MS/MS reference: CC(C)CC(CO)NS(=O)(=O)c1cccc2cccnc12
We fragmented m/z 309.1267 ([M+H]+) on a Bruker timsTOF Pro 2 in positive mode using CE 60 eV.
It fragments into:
75.023 39
77.039 93
101.039 280
102.034 40
128.050 999
Ion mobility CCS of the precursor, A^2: 168.3
